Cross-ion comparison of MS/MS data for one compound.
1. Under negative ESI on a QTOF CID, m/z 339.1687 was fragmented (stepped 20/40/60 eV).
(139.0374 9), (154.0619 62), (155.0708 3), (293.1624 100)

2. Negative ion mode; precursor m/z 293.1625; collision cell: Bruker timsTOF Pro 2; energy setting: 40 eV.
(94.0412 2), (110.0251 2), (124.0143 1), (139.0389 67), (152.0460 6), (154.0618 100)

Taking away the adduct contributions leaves 294.1705 from 339.1687 as [M+HCOO]-; 294.1698 from 293.1625 as [M-H]-.
- Formula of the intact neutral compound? C14H22N4O3
- Assigned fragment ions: from the [M+HCOO]- precursor, 293.1624 C14H21N4O3-; 154.0619 C6H8N3O2-
- Best-matching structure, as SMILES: COC(=O)c1cc(NC(=O)NCC2(C(C)C)CC2)n(C)n1
